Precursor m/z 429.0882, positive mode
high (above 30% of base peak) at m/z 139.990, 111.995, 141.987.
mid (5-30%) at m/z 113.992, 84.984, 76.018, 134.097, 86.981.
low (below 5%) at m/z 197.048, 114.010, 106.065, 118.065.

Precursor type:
[M+H]+
Monoisotopic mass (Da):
428.0807
Formula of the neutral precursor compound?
C21H18Cl2N4O2
Precursor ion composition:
C21H19Cl2N4O2+
Write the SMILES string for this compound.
CC(CN(C(=O)c1ccncc1Cl)c1ccccc1)NC(=O)c1ccncc1Cl
MS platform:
Bruker timsTOF Pro 2
CE:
60 eV
CCS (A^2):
199.9
